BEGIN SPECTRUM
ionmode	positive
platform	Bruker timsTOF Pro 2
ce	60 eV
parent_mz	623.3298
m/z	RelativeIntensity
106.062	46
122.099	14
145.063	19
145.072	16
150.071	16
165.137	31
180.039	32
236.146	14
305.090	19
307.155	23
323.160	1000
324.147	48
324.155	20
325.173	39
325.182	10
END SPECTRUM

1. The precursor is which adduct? [2M+Na]+
2. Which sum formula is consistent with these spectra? C15H20N6O
3. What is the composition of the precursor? C30H40N12NaO2+
4. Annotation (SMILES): Cn1cc(C2CC2C(=O)N2CCCC(n3ccnn3)C2)cn1
